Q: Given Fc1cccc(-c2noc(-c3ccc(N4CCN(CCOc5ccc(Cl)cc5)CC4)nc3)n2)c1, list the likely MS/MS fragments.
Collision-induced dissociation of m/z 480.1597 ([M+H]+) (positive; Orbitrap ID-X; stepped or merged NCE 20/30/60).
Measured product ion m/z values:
480.1595 | 462;
309.1146 | 61;
283.0991 | 999;
198.0678 | 50;
146.0835 | 60;
146.0710 | 23;
137.0705 | 59;
120.0678 | 407;
119.0600 | 32;
96.0678 | 32;
95.0599 | 64;
70.0648 | 44;
67.0413 | 30
